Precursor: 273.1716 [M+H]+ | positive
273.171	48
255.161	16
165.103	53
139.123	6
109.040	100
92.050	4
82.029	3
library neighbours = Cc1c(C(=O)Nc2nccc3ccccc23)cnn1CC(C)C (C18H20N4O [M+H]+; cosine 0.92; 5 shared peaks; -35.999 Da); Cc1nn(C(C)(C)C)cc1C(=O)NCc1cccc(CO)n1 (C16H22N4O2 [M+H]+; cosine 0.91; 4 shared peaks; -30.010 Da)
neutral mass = 272.1637
formula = C15H20N4O
precursor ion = C15H21N4O+
fragments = 255.161 C15H19N4+, 165.103 C9H13N2O+, 139.123 C8H15N2+, 109.040 C5H5N2O+, 92.050 C6H6N+
groups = amide; pyridine; pyrazole
smiles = N(C(=O)c1cnn(CC(C)C)c1C)c1cc(C)ccn1
instrument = Bruker timsTOF Pro 2
collision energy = stepped 20/40/60 eV
ccs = 169.9
